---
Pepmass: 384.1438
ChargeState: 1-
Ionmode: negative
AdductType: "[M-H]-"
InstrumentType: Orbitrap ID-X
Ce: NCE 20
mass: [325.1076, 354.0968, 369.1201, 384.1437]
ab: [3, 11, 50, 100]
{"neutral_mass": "385.1525", "fragments": "369.1201 C20H19NO6-, 354.0968 C19H16NO6-, 325.1076 C19H17O5-", "formula": "C21H23NO6", "np_class": "Alkaloids > Tyrosine alkaloids", "groups": "amide; phenol; methoxy; benzene ring", "smiles": "COc1c(O)cc2c(c1OC)-c1ccc(OC)c(=O)cc1C(NC(C)=O)CC2", "name": "3-Desmethylcolchicine", "reported_from": "Colchicum autumnale, Colchicum robustum, Colchicum turcicum, among others"}
